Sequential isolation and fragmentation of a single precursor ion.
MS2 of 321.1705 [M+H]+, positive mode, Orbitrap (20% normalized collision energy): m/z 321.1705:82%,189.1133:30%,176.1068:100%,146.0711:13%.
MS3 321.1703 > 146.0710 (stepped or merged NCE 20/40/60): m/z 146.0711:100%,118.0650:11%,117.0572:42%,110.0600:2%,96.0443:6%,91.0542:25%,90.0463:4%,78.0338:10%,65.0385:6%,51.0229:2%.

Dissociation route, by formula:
C19H21N4O+ -(C11H13NO)-> C8H8N3+
formula	C19H20N4O
smiles	Cc1cccc(CC(=O)NCCn2ccc(-c3ccccn3)n2)c1
